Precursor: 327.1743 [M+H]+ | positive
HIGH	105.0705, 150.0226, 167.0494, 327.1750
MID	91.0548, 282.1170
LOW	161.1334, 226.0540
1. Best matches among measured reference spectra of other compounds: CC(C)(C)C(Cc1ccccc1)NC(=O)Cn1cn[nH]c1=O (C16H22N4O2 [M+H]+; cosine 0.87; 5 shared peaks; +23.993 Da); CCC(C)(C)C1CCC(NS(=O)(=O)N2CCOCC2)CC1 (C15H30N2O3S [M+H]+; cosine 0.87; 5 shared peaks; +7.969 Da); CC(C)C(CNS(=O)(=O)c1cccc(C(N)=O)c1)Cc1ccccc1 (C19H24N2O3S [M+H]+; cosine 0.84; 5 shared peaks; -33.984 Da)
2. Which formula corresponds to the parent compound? C16H26N2O3S
3. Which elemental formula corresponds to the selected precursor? C16H27N2O3S+
4. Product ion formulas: 282.1170 C14H20NO3S+, 150.0226 C4H8NO3S+, 105.0705 C8H9+, 91.0548 C7H7+
5. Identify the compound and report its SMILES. CN(C)S(=O)(=O)CC(=O)NC(Cc1ccccc1)C(C)(C)C
6. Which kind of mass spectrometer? Bruker timsTOF Pro 2
7. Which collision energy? 20 eV
8. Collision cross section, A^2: 172.3
